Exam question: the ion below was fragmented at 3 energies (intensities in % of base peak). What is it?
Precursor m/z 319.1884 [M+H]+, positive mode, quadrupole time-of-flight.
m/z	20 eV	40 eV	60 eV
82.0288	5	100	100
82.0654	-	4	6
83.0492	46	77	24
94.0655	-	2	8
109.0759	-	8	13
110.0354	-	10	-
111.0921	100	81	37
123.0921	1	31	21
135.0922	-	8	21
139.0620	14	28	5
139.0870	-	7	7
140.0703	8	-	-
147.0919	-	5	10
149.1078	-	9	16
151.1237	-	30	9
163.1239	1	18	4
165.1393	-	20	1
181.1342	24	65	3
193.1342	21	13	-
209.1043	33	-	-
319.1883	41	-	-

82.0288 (C4H4NO+) becomes the base peak at high energy, while 111.0921 (C6H11N2+) holds that role at low energy.
Fragments	209.1043 C9H13N4O2+; 193.1342 C11H17N2O+; 181.1342 C10H17N2O+; 165.1393 C10H17N2+; 163.1239 C10H15N2+; 151.1237 C9H15N2+; 149.1078 C9H13N2+; 139.0620 C5H7N4O+
Formula	C15H22N6O2
Smiles	Cc1nn(C)c(C)c1C1OCCC1CNC(=O)c1cnnn1C
Name	1-methyl-N-{[(2S,3R)-2-(1,3,5-trimethyl-1H-pyrazol-4-yl)oxolan-3-yl]methyl}-1H-1,2,3-triazole-5-carboxamide
